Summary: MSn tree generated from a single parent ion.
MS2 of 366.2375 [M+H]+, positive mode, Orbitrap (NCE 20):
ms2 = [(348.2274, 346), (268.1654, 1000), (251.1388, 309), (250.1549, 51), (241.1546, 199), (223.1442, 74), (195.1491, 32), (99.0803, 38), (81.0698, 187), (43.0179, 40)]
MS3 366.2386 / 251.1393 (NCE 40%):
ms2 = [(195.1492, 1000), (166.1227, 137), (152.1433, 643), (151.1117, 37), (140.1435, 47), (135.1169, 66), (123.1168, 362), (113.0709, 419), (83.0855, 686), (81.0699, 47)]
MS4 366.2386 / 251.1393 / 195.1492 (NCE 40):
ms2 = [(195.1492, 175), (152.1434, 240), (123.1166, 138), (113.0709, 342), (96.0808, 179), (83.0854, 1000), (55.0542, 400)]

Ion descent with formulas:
C19H32N3O4+, minus C6H13NO gives C13H19N2O3+, minus C2O2 gives C11H19N2O+
Question: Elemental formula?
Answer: C19H31N3O4
Question: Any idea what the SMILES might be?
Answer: C1(C)CC(C)(C)CC2(C1)NC(=O)N(CC(=O)NC(C)(CO)C1CC1)C2=O
